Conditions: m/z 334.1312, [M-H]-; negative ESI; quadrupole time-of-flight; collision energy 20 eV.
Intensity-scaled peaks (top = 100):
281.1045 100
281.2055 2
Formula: C18H17N5O2
Fragments: 281.1045 C15H13N4O2-
Rdbe: 13
Smiles: Cc1cc(NC(=O)Cc2coc(-c3ccccc3)n2)n(CCC#N)n1
